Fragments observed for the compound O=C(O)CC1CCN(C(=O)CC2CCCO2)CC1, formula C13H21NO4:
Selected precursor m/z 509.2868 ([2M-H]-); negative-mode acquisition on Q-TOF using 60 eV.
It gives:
Product m/z,Relative [%],assignment
81.033,6.7,C5H5O-
124.079,4.0,C7H10NO-
128.072,5.5,C6H10NO2-
142.087,100.0,C7H12NO2-
180.141,34.6,C11H18NO-
182.119,9.6,C10H16NO2-
192.137,5.9,
210.151,14.5,C12H20NO2-
254.139,93.3,C13H20NO4-
CCS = 232.8
